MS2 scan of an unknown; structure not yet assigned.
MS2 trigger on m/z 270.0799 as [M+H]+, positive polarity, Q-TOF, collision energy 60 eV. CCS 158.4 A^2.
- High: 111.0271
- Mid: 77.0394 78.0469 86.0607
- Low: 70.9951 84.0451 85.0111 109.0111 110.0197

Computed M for [M+H]+: 270.0799 - 1.0073 = 269.0726
formula_candidates=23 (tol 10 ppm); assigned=C12H15NO4S; error=+1.7 ppm; rdbe=6
What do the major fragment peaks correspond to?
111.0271 C6H7S+, loss of C6H9NO4
86.0607 C4H8NO+, loss of C8H8O3S
Fragment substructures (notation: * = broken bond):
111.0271 *Cc1ccc(C)s1
86.0607 *C1COCCN1*
The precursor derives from 4-[2-(5-methylthiophen-2-yl)acetyl]morpholine-3-carboxylic acid (C12H15NO4S), SMILES C1CN(C(=O)Cc2ccc(C)s2)C(C(=O)O)CO1.
